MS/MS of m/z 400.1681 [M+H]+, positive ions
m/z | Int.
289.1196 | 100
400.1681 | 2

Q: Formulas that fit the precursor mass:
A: C22H18FN7 (+0.1 ppm), C15H24F3N3O6 (-2.2 ppm), C11H26ClF4N7S (+3.3 ppm), C11H20F3N9O4 (+4.5 ppm), C18H26FN3O4S (-5.0 ppm); 56 CHNOPSFCl formulas within 5 ppm
Q: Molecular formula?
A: C22H18FN7
Q: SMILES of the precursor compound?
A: Cc1cccc(-c2[nH]c(CNc3ccccc3F)nc2-c2ccc3ncnn3c2)n1
Q: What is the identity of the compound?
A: vactosertib
Q: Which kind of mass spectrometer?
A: Orbitrap ID-X
Q: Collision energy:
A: NCE 20
